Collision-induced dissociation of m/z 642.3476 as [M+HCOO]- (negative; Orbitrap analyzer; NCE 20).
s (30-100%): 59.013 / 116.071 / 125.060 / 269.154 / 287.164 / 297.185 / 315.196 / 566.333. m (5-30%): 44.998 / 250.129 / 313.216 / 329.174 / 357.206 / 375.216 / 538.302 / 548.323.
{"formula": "C31H51NO10", "smiles": "CCC1OC(=O)CC(O)C(C)C(OC2OC(C)C(O)C(N(C)C)C2O)C(CC=O)CC(C)C(=O)C=CC(C)=CC1CO", "name": "Mycaminosyltylonolide"}
